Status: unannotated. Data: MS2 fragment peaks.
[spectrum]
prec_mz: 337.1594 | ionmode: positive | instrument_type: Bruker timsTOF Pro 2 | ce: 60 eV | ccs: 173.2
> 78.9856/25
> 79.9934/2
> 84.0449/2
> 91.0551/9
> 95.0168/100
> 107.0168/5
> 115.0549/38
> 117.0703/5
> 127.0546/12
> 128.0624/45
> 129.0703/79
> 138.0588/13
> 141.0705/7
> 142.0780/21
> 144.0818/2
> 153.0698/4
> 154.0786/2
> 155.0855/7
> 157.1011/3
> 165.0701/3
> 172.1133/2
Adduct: [M+H]+
Empirical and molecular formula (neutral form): C17H24N2O3S
Report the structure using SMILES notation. CN(CCS(C)(=O)=O)C(=O)NCC1CC12CCc1ccccc12
Q: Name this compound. 1-({2',3'-dihydrospiro[cyclopropane-1,1'-inden]-3-yl}methyl)-3-(2-methanesulfonylethyl)-3-methylurea
